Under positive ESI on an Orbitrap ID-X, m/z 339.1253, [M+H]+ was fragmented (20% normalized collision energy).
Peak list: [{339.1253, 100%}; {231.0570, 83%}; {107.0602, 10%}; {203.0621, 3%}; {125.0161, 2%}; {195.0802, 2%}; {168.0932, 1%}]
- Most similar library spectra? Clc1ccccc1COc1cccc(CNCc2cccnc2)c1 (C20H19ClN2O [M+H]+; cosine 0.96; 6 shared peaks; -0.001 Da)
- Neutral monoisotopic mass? 338.1186
- Formula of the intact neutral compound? C20H19ClN2O
- Write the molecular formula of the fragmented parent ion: C20H20ClN2O+
- Annotate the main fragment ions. 231.0570 C14H12ClO+; 107.0602 C6H7N2+
- Structural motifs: secondary amine; benzene ring; pyridine; aryl chloride
- SMILES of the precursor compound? c1(CNCc2cccc(OCc3ccc(Cl)cc3)c2)ccccn1
